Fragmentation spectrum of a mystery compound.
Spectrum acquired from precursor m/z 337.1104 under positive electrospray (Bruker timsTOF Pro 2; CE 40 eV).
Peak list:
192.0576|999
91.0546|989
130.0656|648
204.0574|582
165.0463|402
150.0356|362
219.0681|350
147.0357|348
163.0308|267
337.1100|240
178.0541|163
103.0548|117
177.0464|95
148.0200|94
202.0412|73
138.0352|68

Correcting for [M+H]+, the parent compound comes out at 337.1104 - 1.0073 = 336.1031 Da.
Formula: C18H13FN4O2, +2.6 ppm, RDBE 14 (one of 84 candidates at 10 ppm).
Peak-by-peak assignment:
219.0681 C10H8FN4O+, loss of C8H6O
178.0541 C9H7FN2O+, loss of C9H7N2O
177.0464 C9H6FN2O+, loss of C9H8N2O
165.0463 C8H6FN2O+, loss of C10H8N2O
163.0308 C8H4FN2O+, loss of C10H10N2O
147.0357 C8H4FN2+, loss of C10H10N2O2
91.0546 C7H7+, loss of C11H7FN4O2; benzyl/tropylium
Cleavage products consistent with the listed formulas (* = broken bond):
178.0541 *Cn1cnc2cc(F)ccc2c1=O
177.0464 *Cn1cnc2cc(F)ccc2c1=O
165.0463 *n1cnc2cc(F)ccc2c1=O
163.0308 *n1cnc2cc(F)ccc2c1=O
Assigned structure O=c1c2ccc(F)cc2ncn1Cc1noc(Cc2ccccc2)n1; molecular formula C18H13FN4O2.
Other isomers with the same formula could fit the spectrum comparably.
